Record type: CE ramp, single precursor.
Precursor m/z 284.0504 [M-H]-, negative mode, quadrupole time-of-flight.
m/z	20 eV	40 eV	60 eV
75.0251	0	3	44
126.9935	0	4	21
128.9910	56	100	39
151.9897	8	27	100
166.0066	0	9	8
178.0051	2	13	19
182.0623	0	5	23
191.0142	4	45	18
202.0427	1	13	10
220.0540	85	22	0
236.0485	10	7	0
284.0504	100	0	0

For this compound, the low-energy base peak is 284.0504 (C13H12ClFNO3-) and the high-energy base peak is 151.9897 (C7H3ClNO-).
FORMULA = C13H13ClFNO3
SMILES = O=C(NC1(C(=O)O)CCCC1)c1cc(Cl)ccc1F
